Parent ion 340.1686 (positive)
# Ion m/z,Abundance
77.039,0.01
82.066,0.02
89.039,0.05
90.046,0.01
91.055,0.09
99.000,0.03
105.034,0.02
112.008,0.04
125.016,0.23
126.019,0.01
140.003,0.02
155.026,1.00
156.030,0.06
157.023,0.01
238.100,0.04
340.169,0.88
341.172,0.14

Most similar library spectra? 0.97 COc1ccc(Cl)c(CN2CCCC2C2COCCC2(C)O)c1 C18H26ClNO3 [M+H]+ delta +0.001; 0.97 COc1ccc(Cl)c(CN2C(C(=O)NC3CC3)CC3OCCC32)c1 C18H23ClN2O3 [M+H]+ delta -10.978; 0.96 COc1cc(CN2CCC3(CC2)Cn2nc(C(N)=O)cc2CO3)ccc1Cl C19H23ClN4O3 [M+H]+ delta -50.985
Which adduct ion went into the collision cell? [M+H]+
Which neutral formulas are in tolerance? C16H25N3O3S (-1.0 ppm), C18H26ClNO3 (+3.5 ppm), C16H22FN3O4 (+5.6 ppm), C14H22FN7S (-8.3 ppm), C16H25F4NS (-9.0 ppm); 43 CHNOPSFCl formulas within 10 ppm
So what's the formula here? C18H26ClNO3
Ion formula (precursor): C18H27ClNO3+
Indicative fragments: 125.016 = chlorobenzyl; 91.055 = benzyl/tropylium
Top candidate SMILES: COc1ccc(Cl)c(CN2CCC(OC3CCOCC3)CC2)c1
MS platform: Bruker timsTOF Pro 2
Which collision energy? 20/40/60 eV combined
CCS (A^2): 185.8
